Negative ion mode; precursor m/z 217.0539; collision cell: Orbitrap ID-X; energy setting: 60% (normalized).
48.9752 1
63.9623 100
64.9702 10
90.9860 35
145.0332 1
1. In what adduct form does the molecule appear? [M-H]-
2. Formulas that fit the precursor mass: C9H14O4S (-0.5 ppm), C7H8F2N4O2 (-1.6 ppm), C10H7FN4O (+3.6 ppm), C6H12F2O6 (+4.5 ppm), C9H12ClFN2O (-4.8 ppm); 7 CHNOPSFCl formulas within 5 ppm
3. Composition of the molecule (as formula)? C9H14O4S
4. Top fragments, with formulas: 90.9860 C2H3O2S-, 64.9702 HO2S-, 63.9623 O2S-
5. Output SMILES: C1C2CCC(CC1(C)C(=O)O)S2(=O)=O
